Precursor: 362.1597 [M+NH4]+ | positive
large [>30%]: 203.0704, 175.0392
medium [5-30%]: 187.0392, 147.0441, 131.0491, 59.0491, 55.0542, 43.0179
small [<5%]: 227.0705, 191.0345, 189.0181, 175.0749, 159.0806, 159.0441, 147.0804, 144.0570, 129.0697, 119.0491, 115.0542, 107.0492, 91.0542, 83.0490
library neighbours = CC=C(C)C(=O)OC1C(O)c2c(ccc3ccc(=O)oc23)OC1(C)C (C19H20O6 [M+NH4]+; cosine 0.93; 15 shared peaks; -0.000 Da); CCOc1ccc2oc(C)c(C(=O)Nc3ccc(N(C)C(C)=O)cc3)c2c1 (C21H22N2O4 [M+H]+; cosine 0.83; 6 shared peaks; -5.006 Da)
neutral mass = 344.1260
candidate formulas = C17H22F2O3S (+0.3 ppm), C19H20O6 (-0.3 ppm), C10H22F2N6OS2 (-1.7 ppm), C16H21FO7 (-3.7 ppm), C12H17FN6O5 (+4.2 ppm); 39 CHNOPSFCl formulas within 5 ppm
formula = C19H20O6
precursor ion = C19H24NO6+
fragments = 203.0704 C12H11O3+; 175.0392 C10H7O3+; 59.0491 C3H7O+
diagnostic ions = 91.0542 = benzyl/tropylium
np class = Shikimates and Phenylpropanoids; Coumarins
name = Qianhucoumarin A
smiles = CC=C(C)C(=O)OC1c2c(ccc3ccc(=O)oc23)OC(C)(C)C1O
instrument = Orbitrap ID-X
collision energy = NCE 60%
